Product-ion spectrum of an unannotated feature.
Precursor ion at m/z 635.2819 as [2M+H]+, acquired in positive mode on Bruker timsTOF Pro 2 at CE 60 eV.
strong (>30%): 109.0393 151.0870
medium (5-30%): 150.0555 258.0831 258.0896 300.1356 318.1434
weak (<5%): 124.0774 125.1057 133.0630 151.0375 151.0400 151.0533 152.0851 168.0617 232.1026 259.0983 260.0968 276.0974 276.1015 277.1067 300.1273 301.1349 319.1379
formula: C16H19N3O4
smiles: c1(OC)cc(NC(=O)c2cn(C(C)C)nc2C)ccc1C(=O)O
